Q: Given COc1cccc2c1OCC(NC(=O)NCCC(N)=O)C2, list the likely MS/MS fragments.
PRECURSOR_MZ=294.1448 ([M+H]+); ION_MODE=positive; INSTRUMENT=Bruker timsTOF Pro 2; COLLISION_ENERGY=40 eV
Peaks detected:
ProductMz:
163.078 163.072 137.060 135.080 131.046 105.071 89.071 72.045
rel_int:
44 23 100 14 10 12 26 100
CCS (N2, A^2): 169.8
